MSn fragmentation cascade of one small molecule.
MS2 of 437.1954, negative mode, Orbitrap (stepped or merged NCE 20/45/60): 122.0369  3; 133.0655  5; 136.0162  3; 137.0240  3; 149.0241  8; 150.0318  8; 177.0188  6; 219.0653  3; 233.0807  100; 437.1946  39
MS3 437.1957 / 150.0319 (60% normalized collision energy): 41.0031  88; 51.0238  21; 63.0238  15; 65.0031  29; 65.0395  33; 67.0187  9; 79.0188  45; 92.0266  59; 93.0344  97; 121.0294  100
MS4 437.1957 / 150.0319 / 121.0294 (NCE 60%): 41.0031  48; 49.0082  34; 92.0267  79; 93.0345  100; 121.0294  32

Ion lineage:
C26H29O6-, minus C18H23O3 gives C8H6O3-, minus CHO gives C7H5O2-
Adduct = [M-H]-
Formula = C26H30O6
Np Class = Shikimates and Phenylpropanoids; Isoflavonoids; Isoflavanones
Smiles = C=CC(C)(C)c1cc(C2COc3cc(O)c(CC=C(C)C)c(O)c3C2=O)c(OC)cc1O
Name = Tomentosanol A
